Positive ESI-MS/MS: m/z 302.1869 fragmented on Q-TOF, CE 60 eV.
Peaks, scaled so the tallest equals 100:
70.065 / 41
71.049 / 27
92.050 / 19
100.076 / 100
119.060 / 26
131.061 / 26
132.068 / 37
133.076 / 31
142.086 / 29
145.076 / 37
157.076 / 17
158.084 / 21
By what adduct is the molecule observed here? [M+H]+. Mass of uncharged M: 301.1790. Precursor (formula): C17H24N3O2+. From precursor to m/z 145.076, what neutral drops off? C8H15NO2. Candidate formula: C17H23N3O2. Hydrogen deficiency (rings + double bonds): 8. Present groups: carboxylic acid, tertiary amine, benzene ring, pyrrolidine, imidazole. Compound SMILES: CCCn1c(CN2CCCC2CC(=O)O)nc2ccccc21.
